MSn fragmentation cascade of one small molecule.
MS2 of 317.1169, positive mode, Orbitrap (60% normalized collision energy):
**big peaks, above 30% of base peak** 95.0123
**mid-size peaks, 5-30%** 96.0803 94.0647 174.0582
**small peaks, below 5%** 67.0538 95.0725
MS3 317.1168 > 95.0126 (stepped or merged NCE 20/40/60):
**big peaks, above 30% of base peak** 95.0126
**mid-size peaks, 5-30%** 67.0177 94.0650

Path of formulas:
C13H21N2O5S+ -(C8H18N2O3S)-> C5H3O2+
1. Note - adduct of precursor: [M+H]+
2. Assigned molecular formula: C13H20N2O5S
3. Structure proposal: N(CC1(OC)CCN(S(C)(=O)=O)CC1)C(=O)c1ccoc1
